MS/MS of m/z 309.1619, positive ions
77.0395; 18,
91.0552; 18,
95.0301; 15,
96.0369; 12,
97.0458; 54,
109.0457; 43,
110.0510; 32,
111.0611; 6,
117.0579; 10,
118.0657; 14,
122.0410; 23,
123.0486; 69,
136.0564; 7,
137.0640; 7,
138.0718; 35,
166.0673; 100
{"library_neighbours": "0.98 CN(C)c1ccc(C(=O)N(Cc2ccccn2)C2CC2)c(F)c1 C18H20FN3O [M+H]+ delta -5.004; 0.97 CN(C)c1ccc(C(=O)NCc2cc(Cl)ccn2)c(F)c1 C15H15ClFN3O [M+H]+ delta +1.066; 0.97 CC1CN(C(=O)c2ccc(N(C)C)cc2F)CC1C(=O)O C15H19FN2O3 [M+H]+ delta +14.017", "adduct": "[M+H]+", "formula": "C16H21FN2O3", "fragments": "166.0673 C9H9FNO+; 138.0718 C8H9FN+; 123.0486 C7H6FN+; 122.0410 C7H5FN+; 118.0657 C8H8N+; 109.0457 C7H6F+; 97.0458 C6H6F+; 95.0301 C6H4F+", "diagnostic_ions": "109.0457 = fluorobenzyl", "smiles": "CCN1CC(COC(=O)c2ccc(N(C)C)cc2F)CC1=O", "instrument": "Bruker timsTOF Pro 2", "collision_energy": "60 eV", "ccs": "171.3"}
